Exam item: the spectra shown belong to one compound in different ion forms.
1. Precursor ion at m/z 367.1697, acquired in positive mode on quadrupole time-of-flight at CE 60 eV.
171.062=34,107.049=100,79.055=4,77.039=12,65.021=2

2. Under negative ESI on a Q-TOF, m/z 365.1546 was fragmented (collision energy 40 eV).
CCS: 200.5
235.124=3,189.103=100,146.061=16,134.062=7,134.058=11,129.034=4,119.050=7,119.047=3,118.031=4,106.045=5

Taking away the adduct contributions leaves 366.1624 from 367.1697 as [M+H]+, 366.1619 from 365.1546 as [M-H]-.
FORMULA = C16H20F2N6O2
FRAGMENTS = from the [M+H]+ precursor, 171.062 C9H9F2O+, 107.049 C7H7O+, 79.055 C6H7+, 77.039 C6H5+
SMILES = O=C(Cn1cnnn1)N1CCN(Cc2ccc(OCC(F)F)cc2)CC1
